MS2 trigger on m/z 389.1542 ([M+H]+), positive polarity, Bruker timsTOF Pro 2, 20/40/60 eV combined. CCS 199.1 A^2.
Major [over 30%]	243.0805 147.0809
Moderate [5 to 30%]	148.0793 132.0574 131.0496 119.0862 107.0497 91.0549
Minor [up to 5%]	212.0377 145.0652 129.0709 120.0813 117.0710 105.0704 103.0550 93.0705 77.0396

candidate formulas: C20H24N2O4S (+3.2 ppm), C18H26FO6P (+4.7 ppm), C14H25N6O3PS (+5.9 ppm); 125 CHNOPSFCl formulas within 10 ppm
formula: C20H24N2O4S
precursor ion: C20H25N2O4S+
fragments: 147.0809 C10H11O+, 132.0574 C9H8O+, 131.0496 C9H7O+, 120.0813 C8H10N+, 119.0862 C9H11+, 107.0497 C7H7O+, 91.0549 C7H7+
diagnostic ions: 91.0549 = benzyl/tropylium, 77.0396 = phenyl
rdbe: 10
smiles: c1(C(=O)NC2CCCc3c(O)cccc32)cc(C)c(C)c(S(=O)(=O)NC)c1
name: N-(5-hydroxy-1,2,3,4-tetrahydronaphthalen-1-yl)-3,4-dimethyl-5-(methylsulfamoyl)benzamide
